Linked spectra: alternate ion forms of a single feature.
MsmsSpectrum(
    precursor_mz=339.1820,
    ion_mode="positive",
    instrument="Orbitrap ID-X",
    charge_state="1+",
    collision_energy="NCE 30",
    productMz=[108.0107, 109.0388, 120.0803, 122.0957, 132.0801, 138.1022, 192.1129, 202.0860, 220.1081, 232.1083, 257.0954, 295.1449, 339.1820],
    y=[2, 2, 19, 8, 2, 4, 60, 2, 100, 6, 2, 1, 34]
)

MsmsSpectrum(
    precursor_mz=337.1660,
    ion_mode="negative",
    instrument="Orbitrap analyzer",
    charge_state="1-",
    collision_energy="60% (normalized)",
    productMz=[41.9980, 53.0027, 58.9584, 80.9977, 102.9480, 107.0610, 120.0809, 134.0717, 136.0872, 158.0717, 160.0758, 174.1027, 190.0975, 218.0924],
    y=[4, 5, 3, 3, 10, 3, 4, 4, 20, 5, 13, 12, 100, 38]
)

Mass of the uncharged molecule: 338.1747 from 339.1820 as [M+H]+, 338.1733 from 337.1660 as [M-H]-.
Candidate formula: C19H22N4O2
Write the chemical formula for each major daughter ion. from the [M-H]- precursor, 218.0924 C11H12N3O2-, 190.0975 C10H12N3O-, 174.1027 C10H12N3-, 160.0758 C10H10NO-, 136.0872 C7H10N3-
Translate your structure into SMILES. Cc1ccc(N2CC(C(=O)Nc3c4c(nn3C)CCC4)CC2=O)cc1
